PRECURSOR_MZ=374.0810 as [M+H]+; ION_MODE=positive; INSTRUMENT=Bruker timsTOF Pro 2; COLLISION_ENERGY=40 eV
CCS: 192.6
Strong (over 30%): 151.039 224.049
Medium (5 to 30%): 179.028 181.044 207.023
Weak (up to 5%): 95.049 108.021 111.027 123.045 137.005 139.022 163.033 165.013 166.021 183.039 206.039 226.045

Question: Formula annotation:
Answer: C17H15N3O5S
Question: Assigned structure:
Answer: COc1ccc(C(=O)Nc2nc(-c3cc(C(N)=O)oc3C)cs2)c(O)c1
